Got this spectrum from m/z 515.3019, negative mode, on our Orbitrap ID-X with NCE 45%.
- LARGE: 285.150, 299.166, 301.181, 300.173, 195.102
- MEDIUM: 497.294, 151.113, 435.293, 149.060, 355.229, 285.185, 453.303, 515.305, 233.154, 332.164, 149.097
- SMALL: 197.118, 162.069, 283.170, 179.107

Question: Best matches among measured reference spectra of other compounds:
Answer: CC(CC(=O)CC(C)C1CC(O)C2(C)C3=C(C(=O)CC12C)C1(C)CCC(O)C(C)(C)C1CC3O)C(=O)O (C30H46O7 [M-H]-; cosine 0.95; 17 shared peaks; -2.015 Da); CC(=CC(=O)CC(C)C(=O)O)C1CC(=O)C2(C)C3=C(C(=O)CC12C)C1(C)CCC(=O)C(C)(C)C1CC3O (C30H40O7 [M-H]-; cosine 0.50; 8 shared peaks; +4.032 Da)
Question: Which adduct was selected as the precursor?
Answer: [M-H]-
Question: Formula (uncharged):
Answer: C30H44O7
Question: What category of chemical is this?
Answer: Lipids and lipid-like molecules > Prenol lipids > Triterpenoids
Question: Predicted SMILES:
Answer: CC(CC(=O)CC(C)C1CC(O)C2(C)C3=C(C(=O)CC12C)C1(C)CCC(=O)C(C)(C)C1CC3O)C(=O)O
Question: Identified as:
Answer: Ganoderic acid A
Question: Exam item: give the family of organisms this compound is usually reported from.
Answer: Ganodermataceae
